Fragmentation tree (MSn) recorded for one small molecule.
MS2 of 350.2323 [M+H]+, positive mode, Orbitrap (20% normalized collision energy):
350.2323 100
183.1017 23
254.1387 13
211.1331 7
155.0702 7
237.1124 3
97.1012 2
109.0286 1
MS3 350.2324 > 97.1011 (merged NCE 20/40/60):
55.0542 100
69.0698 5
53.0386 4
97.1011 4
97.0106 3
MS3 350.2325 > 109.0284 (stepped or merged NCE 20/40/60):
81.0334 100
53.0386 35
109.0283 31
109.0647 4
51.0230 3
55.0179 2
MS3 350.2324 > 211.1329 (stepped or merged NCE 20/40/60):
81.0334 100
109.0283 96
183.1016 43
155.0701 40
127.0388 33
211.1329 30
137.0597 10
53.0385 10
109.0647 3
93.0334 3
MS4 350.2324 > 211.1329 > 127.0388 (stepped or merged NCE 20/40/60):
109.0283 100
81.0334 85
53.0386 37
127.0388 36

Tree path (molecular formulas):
C20H32NO4+ -(C13H19NO4)-> C7H13+
C20H32NO4+ -(C8H13NO)-> C12H19O3+
What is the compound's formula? C20H31NO4. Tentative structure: CCOc1cc(C(=O)NC2CCCCC2C)cc(OCC)c1OCC.
